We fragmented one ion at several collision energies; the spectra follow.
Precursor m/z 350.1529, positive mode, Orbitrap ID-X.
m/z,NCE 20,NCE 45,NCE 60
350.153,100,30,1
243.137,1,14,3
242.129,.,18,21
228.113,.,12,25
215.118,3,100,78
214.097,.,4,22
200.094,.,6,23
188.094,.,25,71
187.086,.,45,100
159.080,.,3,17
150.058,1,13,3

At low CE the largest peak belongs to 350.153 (C17H24N3O3S+); by high CE, 187.086 (C11H11N2O+) is largest.
{"adduct": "[M+H]+", "fragments": "242.129 C14H16N3O+, 228.113 C13H14N3O+, 215.118 C13H15N2O+, 214.097 C12H12N3O+, 200.094 C12H12N2O+, 188.094 C11H12N2O+, 187.086 C11H11N2O+, 150.058 C5H12NO2S+", "formula": "C17H23N3O3S", "smiles": "CCCS(=O)(=O)N1CCCn2nc(-c3cccc(OC)c3)cc2C1", "name": "2-(3-METHOXYPHENYL)-5-(PROPANE-1-SULFONYL)-4H,5H,6H,7H,8H-PYRAZOLO[1,5-A][1,4]DIAZEPINE"}
